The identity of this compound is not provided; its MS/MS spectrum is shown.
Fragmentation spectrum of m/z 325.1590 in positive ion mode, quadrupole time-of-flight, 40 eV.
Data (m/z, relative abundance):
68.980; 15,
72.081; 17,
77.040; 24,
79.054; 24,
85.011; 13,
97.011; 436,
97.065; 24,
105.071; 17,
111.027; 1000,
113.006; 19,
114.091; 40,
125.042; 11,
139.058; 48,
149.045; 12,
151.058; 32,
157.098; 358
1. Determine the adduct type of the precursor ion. [M+H]+
2. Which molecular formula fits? C16H24N2O3S
3. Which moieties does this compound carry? alcohol, urea, thiophene
4. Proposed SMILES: CC(C)(CO)C(NC(=O)NC1CC2CCC1O2)c1cccs1
5. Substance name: 1-[3-hydroxy-2,2-dimethyl-1-(thiophen-2-yl)propyl]-3-[(1S,2R,4R)-7-oxabicyclo[2.2.1]heptan-2-yl]urea
